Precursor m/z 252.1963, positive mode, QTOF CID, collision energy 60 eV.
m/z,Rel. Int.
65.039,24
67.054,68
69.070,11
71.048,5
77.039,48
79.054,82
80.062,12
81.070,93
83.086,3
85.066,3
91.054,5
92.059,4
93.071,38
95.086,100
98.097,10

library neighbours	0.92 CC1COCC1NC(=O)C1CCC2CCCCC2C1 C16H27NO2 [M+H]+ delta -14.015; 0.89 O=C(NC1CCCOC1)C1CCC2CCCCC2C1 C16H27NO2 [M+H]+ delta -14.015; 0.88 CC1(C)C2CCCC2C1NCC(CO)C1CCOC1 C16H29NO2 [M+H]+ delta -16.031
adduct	[M+H-H2O]+
neutral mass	269.1991
candidate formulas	C15H27NO3 (+1.8 ppm), C13H24FN5 (-7.4 ppm), C8H24FN7O2 (+7.6 ppm)
formula	C15H27NO3
precursor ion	C15H26NO2+
smiles	CC(NC(=O)CC1(O)CCCCC1)C1CCOCC1
